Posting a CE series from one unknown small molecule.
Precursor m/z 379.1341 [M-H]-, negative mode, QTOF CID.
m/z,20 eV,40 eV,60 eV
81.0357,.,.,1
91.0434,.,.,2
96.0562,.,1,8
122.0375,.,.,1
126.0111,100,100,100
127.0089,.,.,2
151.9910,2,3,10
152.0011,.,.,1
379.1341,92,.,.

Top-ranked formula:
C21H21ClN4O
Any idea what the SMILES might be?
Cc1cnn(C2CCCc3ccccc32)c1NC(=O)Cc1ccc(Cl)cn1
